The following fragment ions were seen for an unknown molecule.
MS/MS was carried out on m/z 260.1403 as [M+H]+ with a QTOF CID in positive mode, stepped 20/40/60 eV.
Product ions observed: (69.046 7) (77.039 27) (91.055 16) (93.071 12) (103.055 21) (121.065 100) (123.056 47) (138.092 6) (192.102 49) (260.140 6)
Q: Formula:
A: C14H17N3O2
Q: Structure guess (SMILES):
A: O=C(CCn1cccn1)NCCc1ccc(O)cc1
Q: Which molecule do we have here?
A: N-[2-(4-hydroxyphenyl)ethyl]-3-(1H-pyrazol-1-yl)propanamide
